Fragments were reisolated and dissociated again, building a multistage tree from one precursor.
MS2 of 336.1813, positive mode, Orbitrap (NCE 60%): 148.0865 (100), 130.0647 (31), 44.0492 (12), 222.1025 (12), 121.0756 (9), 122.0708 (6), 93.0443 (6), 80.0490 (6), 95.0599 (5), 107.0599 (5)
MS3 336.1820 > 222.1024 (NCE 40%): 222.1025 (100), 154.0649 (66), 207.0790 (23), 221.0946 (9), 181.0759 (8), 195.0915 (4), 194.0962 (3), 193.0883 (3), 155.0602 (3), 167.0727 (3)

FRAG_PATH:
C19H22N5O+ -(C5H10N2O)-> C14H12N3+
Adduct: [M+H]+
Formula: C19H21N5O
Smiles: c1[nH]c2ccccc2c1CC(=O)N(C)C1CN(c2ccc(C)nn2)C1
